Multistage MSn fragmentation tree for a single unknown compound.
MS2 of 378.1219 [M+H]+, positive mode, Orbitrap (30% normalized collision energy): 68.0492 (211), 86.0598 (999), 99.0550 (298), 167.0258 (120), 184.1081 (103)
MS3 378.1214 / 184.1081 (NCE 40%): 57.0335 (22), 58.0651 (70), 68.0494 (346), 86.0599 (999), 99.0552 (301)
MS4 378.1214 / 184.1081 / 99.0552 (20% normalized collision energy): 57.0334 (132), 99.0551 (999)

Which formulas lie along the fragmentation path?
C18H21ClN3O4+, minus C10H7ClO2 gives C8H14N3O2+, minus C4H7NO gives C4H7N2O+
Formula: C18H20ClN3O4
Smiles: CCc1nnc(C2CC(O)CN2C(=O)C2COc3ccc(Cl)cc3C2)o1
